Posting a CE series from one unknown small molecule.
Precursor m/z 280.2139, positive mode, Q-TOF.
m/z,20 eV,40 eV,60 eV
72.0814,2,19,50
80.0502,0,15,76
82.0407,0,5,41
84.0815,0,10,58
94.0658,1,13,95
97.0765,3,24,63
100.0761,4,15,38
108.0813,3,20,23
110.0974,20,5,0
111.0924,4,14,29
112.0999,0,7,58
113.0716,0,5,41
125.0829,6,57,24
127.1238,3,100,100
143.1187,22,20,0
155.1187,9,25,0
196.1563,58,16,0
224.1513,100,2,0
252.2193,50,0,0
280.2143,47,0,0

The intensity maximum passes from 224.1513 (C10H18N5O+) at low energy to 127.1238 (C7H15N2+) at high energy.
adduct	[M+H]+
fragments	252.2193 C13H26N5+; 224.1513 C10H18N5O+; 196.1563 C9H18N5+; 155.1187 C8H15N2O+; 143.1187 C7H15N2O+; 127.1238 C7H15N2+; 125.0829 C5H9N4+; 113.0716 C5H9N2O+
formula	C14H25N5O
name	4-[(1-tert-butyl-1H-1,2,3-triazol-4-yl)methyl]-1-ethyl-3-methylpiperazin-2-one
smiles	CC(C)(C)n1cc(CN2CCN(CC)C(=O)C2C)nn1
